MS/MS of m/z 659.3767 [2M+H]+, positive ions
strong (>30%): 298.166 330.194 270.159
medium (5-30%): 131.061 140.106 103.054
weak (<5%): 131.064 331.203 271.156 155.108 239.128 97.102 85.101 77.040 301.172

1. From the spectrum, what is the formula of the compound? C17H23N5O2
2. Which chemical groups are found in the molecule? amide; methoxy; benzene ring
3. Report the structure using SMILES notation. COC1CCC(CC(=O)NCc2ccc(-c3nnn[nH]3)cc2)CC1
4. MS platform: Bruker timsTOF Pro 2
5. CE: stepped 20/40/60 eV
6. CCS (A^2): 252.4
